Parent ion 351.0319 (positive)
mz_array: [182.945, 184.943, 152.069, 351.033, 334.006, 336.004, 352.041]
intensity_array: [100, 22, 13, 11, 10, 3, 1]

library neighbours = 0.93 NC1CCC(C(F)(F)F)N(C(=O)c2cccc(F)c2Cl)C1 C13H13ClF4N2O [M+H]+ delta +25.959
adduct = [M+H]+
formula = C13H14BrF3N2O
groups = amide; primary amine; benzene ring; piperidine; trifluoromethyl; aryl bromide
smiles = NC1CCC(C(F)(F)F)N(C(=O)c2ccccc2Br)C1
instrument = Bruker timsTOF Pro 2
collision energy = 20 eV
ccs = 161.0
